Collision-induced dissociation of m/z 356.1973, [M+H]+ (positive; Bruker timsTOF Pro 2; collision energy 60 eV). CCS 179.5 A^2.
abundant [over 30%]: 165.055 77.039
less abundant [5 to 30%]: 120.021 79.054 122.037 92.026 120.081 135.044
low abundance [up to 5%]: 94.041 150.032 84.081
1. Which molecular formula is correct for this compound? C20H25N3O3
2. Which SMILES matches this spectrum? COc1cc(CNCC2CCN(C)C2c2cccnc2)cc2c1OCO2
3. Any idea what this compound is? [(7-methoxy-1,3-dioxaindan-5-yl)methyl]({[(2R,3S)-1-methyl-2-(pyridin-3-yl)pyrrolidin-3-yl]methyl})amine
